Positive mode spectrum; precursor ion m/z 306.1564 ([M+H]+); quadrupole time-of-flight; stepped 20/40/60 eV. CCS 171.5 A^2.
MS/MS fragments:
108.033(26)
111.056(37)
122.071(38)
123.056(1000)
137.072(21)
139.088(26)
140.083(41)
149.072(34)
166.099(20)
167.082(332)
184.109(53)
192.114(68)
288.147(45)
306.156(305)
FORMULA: C14H19N5O3
SMILES: CCc1cc(C(=O)NC2COCC2Oc2cnn(C)c2)[nH]n1
